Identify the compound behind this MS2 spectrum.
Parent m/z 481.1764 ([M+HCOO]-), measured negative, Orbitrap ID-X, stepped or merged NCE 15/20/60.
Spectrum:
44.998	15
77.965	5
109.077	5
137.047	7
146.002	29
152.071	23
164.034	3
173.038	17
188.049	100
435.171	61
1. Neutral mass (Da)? 436.1780
2. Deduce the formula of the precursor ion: C21H29N4O7S-
3. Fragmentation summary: 435.171 C20H27N4O5S-, 109.077 C6H9N2-, 77.965 NO2S-
4. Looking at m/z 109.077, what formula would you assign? C6H9N2-
5. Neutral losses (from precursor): CH2O2 (formic acid from the adduct) to 435.171
6. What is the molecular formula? C20H28N4O5S
7. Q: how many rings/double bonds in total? 9
8. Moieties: amide, methoxy, sulfonamide, benzene ring, piperidine, imidazole
9. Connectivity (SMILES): COc1cc(NC(=O)C2CCN(S(=O)(=O)c3cn(C(C)C)cn3)CC2)cc(OC)c1
10. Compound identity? N-(3,5-DIMETHOXYPHENYL)-1-{[1-(PROPAN-2-YL)-1H-IMIDAZOL-4-YL]SULFONYL}PIPERIDINE-4-CARBOXAMIDE
